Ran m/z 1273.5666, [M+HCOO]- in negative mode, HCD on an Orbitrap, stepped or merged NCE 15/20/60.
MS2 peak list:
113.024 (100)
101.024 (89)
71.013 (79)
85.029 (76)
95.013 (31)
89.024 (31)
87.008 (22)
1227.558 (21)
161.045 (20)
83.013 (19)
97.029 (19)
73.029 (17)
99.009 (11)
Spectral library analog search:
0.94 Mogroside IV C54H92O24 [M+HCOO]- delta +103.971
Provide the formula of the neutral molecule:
C56H92O29
Exercise: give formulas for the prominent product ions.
113.024 C5H5O3-; 101.024 C4H5O3-; 71.013 C3H3O2-
Class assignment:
Lipids and lipid-like molecules > Steroids and steroid derivatives > Steroidal glycosides
NP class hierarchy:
Terpenoids / Steroids
Give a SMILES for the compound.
CC1C2C(OC13CCC(C)CO3)C(O)C1C3CCC4CC(OC5OC(CO)C(OC6OC(CO)C(O)C(OC7OCC(O)C(O)C7O)C6OC6OC(CO)C(O)C(OC7OC(CO)C(O)C(O)C7O)C6O)C(O)C5O)C(O)CC4(C)C3CCC12C
Compound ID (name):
Digitonin
State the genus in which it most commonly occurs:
Digitalis
